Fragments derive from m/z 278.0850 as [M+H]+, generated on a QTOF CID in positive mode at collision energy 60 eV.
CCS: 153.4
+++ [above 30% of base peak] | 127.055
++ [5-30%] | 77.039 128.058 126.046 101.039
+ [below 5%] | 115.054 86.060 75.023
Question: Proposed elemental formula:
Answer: C14H15NO3S
Question: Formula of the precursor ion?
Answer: C14H16NO3S+
Question: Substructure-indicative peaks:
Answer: 77.039 = phenyl
Question: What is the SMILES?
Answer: O=S(=O)(c1cccc2ccccc12)N1CCOCC1
